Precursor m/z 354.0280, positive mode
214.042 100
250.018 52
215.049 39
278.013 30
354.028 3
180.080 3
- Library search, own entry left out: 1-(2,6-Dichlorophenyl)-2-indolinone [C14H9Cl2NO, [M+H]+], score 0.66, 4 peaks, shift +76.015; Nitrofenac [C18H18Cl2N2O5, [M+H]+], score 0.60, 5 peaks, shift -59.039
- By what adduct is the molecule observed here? [M+H]+
- Anyone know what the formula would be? C16H13Cl2NO4
- Assign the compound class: Benzenoids > Benzene and substituted derivatives > Halobenzenes
- Top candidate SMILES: O=C(O)COC(=O)Cc1ccccc1Nc1c(Cl)cccc1Cl
- Exam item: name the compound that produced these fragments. Aceclofenac
- MS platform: Orbitrap ID-X
- CE: stepped or merged NCE 15/20/60
